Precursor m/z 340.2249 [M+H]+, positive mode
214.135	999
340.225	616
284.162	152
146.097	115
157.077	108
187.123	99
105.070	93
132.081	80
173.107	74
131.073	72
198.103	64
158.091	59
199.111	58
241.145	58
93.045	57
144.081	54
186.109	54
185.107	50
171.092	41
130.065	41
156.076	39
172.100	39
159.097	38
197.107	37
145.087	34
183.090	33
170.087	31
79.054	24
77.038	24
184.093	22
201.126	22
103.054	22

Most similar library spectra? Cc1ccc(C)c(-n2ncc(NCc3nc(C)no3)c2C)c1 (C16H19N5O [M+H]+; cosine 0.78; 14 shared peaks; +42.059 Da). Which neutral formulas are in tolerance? C18H25N7 (+1.4 ppm), C14H30FN3O5 (+2.0 ppm), C17H29F4NO (-2.7 ppm); 26 CHNOPSFCl formulas within 10 ppm. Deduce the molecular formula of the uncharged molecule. C18H25N7. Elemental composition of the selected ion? C18H26N7+. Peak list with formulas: 284.162 C14H18N7+, 214.135 C13H16N3+, 187.123 C12H15N2+, 173.107 C11H13N2+, 105.070 C8H9+. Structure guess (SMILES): Cc1ccc(C)c(-n2ncc(NCc3nnnn3C(C)(C)C)c2C)c1. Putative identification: N-[(1-tert-butyl-1H-1,2,3,4-tetrazol-5-yl)methyl]-1-(2,5-dimethylphenyl)-5-methyl-1H-pyrazol-4-amine. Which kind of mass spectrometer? Bruker timsTOF Pro 2. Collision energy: 20/40/60 eV combined. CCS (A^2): 188.5.
